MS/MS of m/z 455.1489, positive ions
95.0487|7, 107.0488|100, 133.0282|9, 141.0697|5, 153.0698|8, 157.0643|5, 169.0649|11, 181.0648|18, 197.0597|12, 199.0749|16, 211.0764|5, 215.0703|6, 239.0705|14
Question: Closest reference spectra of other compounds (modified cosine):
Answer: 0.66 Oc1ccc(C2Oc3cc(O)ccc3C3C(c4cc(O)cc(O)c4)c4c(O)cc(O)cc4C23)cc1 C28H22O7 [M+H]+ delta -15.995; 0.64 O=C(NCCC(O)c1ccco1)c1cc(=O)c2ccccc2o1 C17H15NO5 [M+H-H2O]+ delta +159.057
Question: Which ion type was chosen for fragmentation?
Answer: [M+H]+
Question: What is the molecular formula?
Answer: C28H22O6
Question: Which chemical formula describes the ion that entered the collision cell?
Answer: C28H23O6+
Question: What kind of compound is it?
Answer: Phenylpropanoids and polyketides > 2-arylbenzofuran flavonoids
Question: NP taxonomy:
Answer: Shikimates and Phenylpropanoids; Stilbenoids
Question: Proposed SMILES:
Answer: Oc1ccc(C=Cc2cc(O)cc3c2C(c2cc(O)cc(O)c2)C(c2ccc(O)cc2)O3)cc1
Question: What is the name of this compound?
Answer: Epsilon-viniferin
Question: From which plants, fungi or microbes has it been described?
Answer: Vitis vinifera, Gnetum parvifolium, Vitis heyneana and 40 more
Question: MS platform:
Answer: Orbitrap ID-X
Question: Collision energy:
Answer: NCE 60%
